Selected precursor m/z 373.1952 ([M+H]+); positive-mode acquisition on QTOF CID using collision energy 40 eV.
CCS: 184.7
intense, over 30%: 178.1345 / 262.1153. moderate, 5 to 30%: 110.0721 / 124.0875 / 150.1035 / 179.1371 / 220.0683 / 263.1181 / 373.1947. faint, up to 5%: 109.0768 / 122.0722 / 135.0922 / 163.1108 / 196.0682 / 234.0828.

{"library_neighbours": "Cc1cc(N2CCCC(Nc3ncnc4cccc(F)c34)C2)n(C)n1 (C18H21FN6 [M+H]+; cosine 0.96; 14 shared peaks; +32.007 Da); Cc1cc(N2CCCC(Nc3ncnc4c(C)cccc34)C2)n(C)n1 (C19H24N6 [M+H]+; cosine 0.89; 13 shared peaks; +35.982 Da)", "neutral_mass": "372.1874", "candidate_formulas": "C14H28N8S2 (+0.2 ppm), C19H22F2N6 (+1.4 ppm), C17H34ClFO3S (-5.9 ppm), C19H27F3N2S (+8.6 ppm); 72 CHNOPSFCl formulas within 10 ppm", "formula": "C19H22F2N6", "fragments": "262.1153 C14H14F2N3+, 220.0683 C11H8F2N3+, 178.1345 C10H16N3+, 124.0875 C6H10N3+, 110.0721 C5H8N3+", "smiles": "Cc1cc(N2CCCC(Nc3nc(C(F)F)nc4ccccc34)C2)n(C)n1"}
